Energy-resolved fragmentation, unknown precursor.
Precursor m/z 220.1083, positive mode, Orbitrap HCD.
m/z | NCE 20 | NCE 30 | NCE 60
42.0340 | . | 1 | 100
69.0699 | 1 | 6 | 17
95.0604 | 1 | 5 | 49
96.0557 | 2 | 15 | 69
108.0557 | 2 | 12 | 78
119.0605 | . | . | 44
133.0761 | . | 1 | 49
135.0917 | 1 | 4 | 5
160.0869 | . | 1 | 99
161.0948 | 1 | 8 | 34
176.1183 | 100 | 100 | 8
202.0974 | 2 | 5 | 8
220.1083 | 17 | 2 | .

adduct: [M+H]+
fragments: 176.1183 C10H14N3+, 161.0948 C9H11N3+, 160.0869 C9H10N3+
formula: C11H13N3O2
smiles: Cc1cc(C(=O)O)c(C)n1-c1cnn(C)c1
